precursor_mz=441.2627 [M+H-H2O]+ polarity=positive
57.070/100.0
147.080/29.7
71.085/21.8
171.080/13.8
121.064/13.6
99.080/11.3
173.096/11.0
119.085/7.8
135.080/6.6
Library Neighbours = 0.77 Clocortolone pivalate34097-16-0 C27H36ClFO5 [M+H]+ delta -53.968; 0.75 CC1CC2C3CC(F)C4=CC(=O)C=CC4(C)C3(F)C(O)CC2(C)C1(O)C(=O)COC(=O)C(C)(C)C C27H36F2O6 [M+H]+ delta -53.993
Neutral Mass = 458.2668
Candidate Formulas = C27H38O6 (-1.9 ppm), C21H43ClO8 (+2.9 ppm), C23H39F5OS (+4.0 ppm), C19H39FN2O9 (+4.4 ppm); 54 CHNOPSFCl formulas within 5 ppm
Formula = C27H38O6
Diagnostic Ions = 57.070 = butyl cation
Class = Pregnane steroids
Smiles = CC(C)(C)CC(=O)OCC(=O)C1(O)CCC2C3CCC4=CC(=O)C=CC4(C)C3C(O)CC21C
Name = prednisolone tebutate
Instrument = Orbitrap ID-X
Collision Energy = NCE 60%
